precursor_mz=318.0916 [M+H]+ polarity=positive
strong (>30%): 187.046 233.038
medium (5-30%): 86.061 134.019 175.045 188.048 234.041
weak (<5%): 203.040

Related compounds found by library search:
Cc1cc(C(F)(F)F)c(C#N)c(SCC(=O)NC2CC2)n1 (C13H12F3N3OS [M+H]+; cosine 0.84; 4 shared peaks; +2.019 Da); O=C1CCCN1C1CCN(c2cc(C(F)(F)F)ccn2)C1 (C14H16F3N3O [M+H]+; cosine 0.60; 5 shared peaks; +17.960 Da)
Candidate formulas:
C15H15N3O3S (+2.9 ppm), C10H22Cl2N3O2P (+5.2 ppm), C8H15F3N5O3P (-6.7 ppm), C12H16F5NOS (-9.3 ppm); 61 CHNOPSFCl formulas within 10 ppm
Which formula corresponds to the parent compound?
C15H15N3O3S
Propose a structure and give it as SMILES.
O=C1CCCN1CCc1nc(-c2ccc([N+](=O)[O-])cc2)cs1
Which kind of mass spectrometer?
Bruker timsTOF Pro 2
Collision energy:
40 eV
